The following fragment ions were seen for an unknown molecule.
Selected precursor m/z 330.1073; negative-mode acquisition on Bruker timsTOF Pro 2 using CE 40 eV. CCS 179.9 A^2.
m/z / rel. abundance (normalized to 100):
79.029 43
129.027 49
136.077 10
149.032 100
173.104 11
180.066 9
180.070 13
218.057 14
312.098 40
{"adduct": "[M-H]-", "formula": "C14H16F3N3O3", "smiles": "C(=O)(NC1CC2CC(C(=O)O)CC21)c1[nH]nc(C(F)(F)F)c1C"}
